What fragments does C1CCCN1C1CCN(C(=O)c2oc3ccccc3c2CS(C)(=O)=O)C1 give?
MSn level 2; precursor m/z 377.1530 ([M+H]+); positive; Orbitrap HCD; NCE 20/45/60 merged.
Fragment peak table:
Dominant (over 30%): 159.0440 [C10H7O2+], 377.1525 [C19H25N2O4S+]
Intermediate (5 to 30%): 96.0443 [C5H6NO+], 110.0964 [C7H12N+], 137.1074 [C8H13N2+], 226.0865 [C14H12NO2+], 228.1022 [C14H14NO2+], 297.1600 [C18H21N2O2+]
